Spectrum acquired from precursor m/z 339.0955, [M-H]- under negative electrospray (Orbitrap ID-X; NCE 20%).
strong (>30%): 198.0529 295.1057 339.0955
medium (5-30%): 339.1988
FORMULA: C16H15F3N2O3
RDBE: 9
SMILES: Cn1c(C(=O)N2CCC(C(=O)O)C2)cc2cc(C(F)(F)F)ccc21
